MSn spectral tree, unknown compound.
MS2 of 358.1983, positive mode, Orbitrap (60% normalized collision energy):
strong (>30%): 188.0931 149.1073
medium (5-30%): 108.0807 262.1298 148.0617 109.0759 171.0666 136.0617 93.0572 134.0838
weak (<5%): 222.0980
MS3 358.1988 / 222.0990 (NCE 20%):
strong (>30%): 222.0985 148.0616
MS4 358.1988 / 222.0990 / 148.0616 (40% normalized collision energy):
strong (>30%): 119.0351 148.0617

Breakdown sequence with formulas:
C17H24N7O2+, minus C8H12N2 gives C9H12N5O2+, minus C3H6O2 gives C6H6N5+
{"adduct": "[M+H]+", "formula": "C17H23N7O2", "smiles": "Cc1n[nH]c(C)c1C1CCCN1c1ncnc2c1ncn2C(CO)CO"}
